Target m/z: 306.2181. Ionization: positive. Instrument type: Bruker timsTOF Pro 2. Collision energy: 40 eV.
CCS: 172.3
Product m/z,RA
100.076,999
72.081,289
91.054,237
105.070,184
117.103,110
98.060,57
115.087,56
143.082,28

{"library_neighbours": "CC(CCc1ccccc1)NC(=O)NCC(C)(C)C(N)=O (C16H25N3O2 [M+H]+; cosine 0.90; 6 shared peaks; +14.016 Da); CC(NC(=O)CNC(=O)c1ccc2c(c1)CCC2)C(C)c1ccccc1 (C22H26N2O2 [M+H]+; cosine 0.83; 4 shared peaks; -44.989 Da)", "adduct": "[M+H]+", "formula": "C17H27N3O2", "fragments": "105.070 C8H9+, 100.076 C5H10NO+, 72.081 C4H10N+", "smiles": "CC(NC(=O)NCC(C)(C)C(N)=O)C(C)(C)c1ccccc1"}
